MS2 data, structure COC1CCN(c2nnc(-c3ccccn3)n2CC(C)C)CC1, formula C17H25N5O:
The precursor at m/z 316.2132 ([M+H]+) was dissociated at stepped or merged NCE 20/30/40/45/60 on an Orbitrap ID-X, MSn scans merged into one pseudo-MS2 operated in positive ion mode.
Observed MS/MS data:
260.151:18 228.125:44 200.093:53 174.078:100 119.060:13 110.060:17 105.045:25 96.044:10
